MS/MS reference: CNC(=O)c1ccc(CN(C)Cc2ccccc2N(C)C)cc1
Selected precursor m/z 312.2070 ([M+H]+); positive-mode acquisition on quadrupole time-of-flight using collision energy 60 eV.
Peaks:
strong (>30%): 91.0548 118.0659 134.0973
weak (<5%): 77.0395 93.0703 105.0704 106.0652 115.0554 132.0813
